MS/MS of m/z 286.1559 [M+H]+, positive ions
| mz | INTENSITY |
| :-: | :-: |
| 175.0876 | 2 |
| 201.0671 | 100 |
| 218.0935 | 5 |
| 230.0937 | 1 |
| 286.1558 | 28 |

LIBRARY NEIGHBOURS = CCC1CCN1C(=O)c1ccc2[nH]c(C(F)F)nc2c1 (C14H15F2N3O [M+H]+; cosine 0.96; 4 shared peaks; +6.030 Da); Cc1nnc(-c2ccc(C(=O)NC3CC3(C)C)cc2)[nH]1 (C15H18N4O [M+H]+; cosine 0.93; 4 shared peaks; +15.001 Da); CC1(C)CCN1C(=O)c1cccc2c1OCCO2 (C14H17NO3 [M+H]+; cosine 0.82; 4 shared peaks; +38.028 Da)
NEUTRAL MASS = 285.1477
FORMULA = C16H19N3O2
FRAGMENTS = 218.0935 C11H12N3O2+, 201.0671 C11H9N2O2+
GROUPS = amide, benzene ring, imidazole
SMILES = C=C(C)CCNC(=O)c1ccc2[nH]c(=O)n(C3CC3)c2c1
INSTRUMENT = Bruker timsTOF Pro 2
COLLISION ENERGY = 20 eV
CCS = 171.2
